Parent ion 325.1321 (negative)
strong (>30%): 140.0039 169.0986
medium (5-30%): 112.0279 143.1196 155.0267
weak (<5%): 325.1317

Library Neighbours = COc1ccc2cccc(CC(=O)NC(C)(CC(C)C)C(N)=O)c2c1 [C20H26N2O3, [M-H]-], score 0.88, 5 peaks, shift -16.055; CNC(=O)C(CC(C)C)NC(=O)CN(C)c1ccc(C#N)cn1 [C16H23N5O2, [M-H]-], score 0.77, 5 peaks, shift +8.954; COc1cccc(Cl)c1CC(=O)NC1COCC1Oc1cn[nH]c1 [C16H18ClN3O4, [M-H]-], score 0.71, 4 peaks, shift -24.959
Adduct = [M-H]-
Formula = C16H23ClN2O3
Fragments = 169.0986 C8H13N2O2-, 155.0267 C8H8ClO-, 140.0039 C7H5ClO-
Rdbe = 6
Smiles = CNC(=O)C(CC(C)C)NC(=O)Cc1ccc(OC)cc1Cl
Instrument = Bruker timsTOF Pro 2
Collision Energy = 20 eV
Ccs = 181.8
